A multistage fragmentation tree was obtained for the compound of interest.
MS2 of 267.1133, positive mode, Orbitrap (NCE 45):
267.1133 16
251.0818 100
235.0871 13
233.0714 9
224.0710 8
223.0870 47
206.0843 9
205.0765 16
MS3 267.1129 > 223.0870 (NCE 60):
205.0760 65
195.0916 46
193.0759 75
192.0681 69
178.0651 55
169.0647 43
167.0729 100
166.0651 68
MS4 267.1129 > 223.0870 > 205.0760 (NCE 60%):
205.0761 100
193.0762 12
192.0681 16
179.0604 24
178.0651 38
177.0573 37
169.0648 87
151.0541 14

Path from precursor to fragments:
C16H15N2O2+ -(C2H4O)-> C14H11N2O+ -(H2O)-> C14H9N2+
Which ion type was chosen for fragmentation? [M+H]+. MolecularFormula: C16H14N2O2. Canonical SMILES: COc1ccc(C=C(C#N)c2cccnc2)cc1OC.
